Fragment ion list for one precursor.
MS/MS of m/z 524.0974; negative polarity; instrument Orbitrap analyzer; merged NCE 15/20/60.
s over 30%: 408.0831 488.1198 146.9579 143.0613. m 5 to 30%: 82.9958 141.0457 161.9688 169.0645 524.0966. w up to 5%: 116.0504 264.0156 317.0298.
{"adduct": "[M+Cl]-", "neutral_losses": "ClH (hydrogen chloride) to 488.1198", "formula": "C25H23N5O2S2", "class": "Organoheterocyclic compounds > Benzodiazepines > 1,4-benzodiazepines", "smiles": "N#Cc1ccc2c(c1)CN(S(=O)(=O)c1cccs1)C(Cc1ccccc1)CN2Cc1cnc[nH]1"}
